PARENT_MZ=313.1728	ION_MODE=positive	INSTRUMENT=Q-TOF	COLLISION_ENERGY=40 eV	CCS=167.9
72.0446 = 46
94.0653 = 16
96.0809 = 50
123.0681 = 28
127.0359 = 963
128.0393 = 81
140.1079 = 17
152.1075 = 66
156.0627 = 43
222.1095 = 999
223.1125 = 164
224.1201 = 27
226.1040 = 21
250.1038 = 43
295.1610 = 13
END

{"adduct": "[M+H]+", "formula": "C16H22F2N2O2", "rdbe": "6", "groups": "amide, alcohol, tertiary amine, benzene ring, piperidine, aryl fluoride", "smiles": "CN(C)C(=O)CC1(O)CCCN(Cc2cc(F)ccc2F)C1"}
